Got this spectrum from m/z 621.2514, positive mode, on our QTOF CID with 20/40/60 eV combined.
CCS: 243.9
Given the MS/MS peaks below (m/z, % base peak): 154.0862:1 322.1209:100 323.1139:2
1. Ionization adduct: [2M+Na]+
2. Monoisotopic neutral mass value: 299.1304
3. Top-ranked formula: C13H21N3O3S
4. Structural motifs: methoxy, urea, morpholine, thiazole
5. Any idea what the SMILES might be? CCc1cnc(CNC(=O)N2CCOC(COC)C2)s1
